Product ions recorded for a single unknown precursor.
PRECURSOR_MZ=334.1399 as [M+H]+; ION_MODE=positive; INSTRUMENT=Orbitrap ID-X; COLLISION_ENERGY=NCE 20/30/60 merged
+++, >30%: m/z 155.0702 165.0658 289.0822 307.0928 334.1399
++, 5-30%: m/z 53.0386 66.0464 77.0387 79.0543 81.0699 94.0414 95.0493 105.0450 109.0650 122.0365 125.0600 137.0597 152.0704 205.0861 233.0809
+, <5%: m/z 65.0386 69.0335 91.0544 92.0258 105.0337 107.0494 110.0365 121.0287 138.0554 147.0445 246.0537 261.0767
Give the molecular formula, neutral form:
C16H19N3O5
What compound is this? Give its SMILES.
CCNC(=O)c1nn(-c2ccc(OC)c(OC)c2)c(OC)cc1=O
Name:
1-(3,4-DIMETHOXYPHENYL)-N-ETHYL-6-METHOXY-4-OXO-1,4-DIHYDROPYRIDAZINE-3-CARBOXAMIDE
